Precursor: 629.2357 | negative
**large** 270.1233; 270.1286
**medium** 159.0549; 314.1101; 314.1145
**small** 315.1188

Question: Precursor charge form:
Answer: [2M-H]-
Question: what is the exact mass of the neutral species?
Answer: 315.1219
Question: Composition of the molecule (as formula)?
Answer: C16H17N3O4
Question: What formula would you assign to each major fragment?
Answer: 314.1145 C16H16N3O4-, 270.1233 C15H16N3O2-, 159.0549 C9H7N2O-
Question: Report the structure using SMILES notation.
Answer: Cc1ccn2c(=O)c(C(=O)N3CCCCC3C(=O)O)cnc2c1
Question: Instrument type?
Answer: Bruker timsTOF Pro 2
Question: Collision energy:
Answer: 40 eV
Question: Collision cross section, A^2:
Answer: 235.0
